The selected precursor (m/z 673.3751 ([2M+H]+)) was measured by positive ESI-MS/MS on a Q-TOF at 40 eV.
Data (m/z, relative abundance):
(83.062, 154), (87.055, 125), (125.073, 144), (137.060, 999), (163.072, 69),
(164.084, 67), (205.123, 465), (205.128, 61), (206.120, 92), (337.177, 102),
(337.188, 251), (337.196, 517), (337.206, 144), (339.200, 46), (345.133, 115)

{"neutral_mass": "336.1849", "formula": "C18H25FN2O3", "smiles": "COc1cc(CNC(=O)C2(F)CCNC2)ccc1OC1CCCC1"}
